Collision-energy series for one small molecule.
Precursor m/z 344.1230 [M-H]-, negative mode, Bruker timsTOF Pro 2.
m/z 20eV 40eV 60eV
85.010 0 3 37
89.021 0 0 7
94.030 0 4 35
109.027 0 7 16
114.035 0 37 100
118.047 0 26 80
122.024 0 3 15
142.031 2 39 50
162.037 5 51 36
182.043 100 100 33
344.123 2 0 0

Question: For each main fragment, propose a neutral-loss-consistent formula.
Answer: 182.043 C6H7F3NO2-, 162.037 C6H6F2NO2-, 142.031 C6H5FNO2-, 122.024 C6H4NO2-, 118.047 C5H6F2N-, 109.027 C4H4F3-, 94.030 C5H4NO-
Question: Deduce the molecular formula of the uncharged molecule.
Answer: C15H18F3N3O3
Question: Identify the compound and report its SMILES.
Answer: Cc1cc(C)c(CNC(=O)N2CC(C(=O)O)C(C(F)(F)F)C2)cn1
Question: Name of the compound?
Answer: (3S,4S)-1-{[(4,6-dimethylpyridin-3-yl)methyl]carbamoyl}-4-(trifluoromethyl)pyrrolidine-3-carboxylic acid
